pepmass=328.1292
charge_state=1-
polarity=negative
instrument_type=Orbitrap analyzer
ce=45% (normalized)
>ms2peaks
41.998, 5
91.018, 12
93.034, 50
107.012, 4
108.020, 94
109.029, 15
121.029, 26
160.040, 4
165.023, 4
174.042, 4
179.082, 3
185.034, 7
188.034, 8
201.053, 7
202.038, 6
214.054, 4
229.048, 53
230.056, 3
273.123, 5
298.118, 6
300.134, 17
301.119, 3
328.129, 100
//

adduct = [M-H]-
neutral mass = 329.1376
precursor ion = C17H18N3O4-
formula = C17H19N3O4
rdbe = 10
groups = amide; benzene ring; pyrazole
smiles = O=C(Nc1cnn(CC2CCOCC2)c1)c1ccc2c(c1)OCO2
